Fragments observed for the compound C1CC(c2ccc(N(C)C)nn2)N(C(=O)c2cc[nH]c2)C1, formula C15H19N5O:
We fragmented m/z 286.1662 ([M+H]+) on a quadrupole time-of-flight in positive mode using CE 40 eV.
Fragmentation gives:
+++, above 30% of base peak at m/z 176.119.
++, 5-30% at m/z 161.096; 164.119; 133.078; 124.088; 94.029; 193.146; 132.069; 174.104; 131.062.
+, below 5% at m/z 160.088; 106.066; 118.053; 132.082; 150.103.
